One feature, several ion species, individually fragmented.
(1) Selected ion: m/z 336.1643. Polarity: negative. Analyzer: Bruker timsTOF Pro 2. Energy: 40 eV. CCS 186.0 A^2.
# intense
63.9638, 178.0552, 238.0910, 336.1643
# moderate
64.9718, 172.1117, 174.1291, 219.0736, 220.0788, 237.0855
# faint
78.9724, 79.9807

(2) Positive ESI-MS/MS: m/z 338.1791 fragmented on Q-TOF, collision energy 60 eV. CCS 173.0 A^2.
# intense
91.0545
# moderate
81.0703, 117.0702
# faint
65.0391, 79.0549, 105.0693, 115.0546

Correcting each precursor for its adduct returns 337.1716 from 336.1643 as [M-H]-, 337.1718 from 338.1791 as [M+H]+.
Suggest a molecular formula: C18H27NO3S. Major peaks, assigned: from the [M-H]- precursor, 238.0910 C12H16NO2S-; 178.0552 C6H12NO3S-; 174.1291 C12H16N-; 64.9718 HO2S-; 63.9638 O2S-. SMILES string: O=S(=O)(CC1CCOCC1)NC1CCCC1Cc1ccccc1.
